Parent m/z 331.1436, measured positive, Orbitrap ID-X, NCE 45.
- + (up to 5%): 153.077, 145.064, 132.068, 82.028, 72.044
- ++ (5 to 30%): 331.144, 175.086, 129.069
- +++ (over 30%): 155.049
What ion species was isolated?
[M+H]+
Formula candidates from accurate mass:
C21H18N2O2 (-1.5 ppm), C12H24ClFN2O5 (+1.7 ppm), C11H24FN2O6P (+2.2 ppm), C8H17F3N8O3 (-3.8 ppm); 30 CHNOPSFCl formulas within 5 ppm
Which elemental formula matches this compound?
C21H18N2O2
Unsaturation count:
14
Molecular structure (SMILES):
CN1C(=O)CCc2cc(NC(=O)c3cccc4ccccc34)ccc21
